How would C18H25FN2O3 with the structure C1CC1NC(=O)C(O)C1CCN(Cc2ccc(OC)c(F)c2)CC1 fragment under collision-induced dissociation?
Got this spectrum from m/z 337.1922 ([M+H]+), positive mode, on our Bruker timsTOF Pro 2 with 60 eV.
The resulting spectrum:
77.039:16 91.055:4 96.038:10 105.034:15 109.046:8 124.033:6 139.056:100
